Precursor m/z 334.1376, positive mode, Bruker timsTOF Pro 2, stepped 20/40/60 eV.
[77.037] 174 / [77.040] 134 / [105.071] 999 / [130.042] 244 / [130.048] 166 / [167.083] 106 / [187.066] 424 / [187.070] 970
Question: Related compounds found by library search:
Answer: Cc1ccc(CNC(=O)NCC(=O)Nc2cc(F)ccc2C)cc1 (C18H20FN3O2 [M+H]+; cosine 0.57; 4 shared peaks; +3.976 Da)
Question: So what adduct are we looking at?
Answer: [M+H]+
Question: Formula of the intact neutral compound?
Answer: C17H17F2N3O2
Question: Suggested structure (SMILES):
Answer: Cc1ccc(CNC(=O)NCC(=O)Nc2ccc(F)c(F)c2)cc1
Question: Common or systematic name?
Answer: N-(3,4-difluorophenyl)-2-({[(4-methylphenyl)methyl]carbamoyl}amino)acetamide
